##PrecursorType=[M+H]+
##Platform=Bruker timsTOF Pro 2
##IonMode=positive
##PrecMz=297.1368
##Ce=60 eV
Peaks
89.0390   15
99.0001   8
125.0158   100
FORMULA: C15H21ClN2O2
PRECURSOR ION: C15H22ClN2O2+
FRAGMENTS: 125.0158 C7H6Cl+; 89.0390 C7H5+
DIAGNOSTIC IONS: 125.0158 = chlorobenzyl
SMILES: CNC(=O)C1(COC)CCCN1Cc1ccccc1Cl
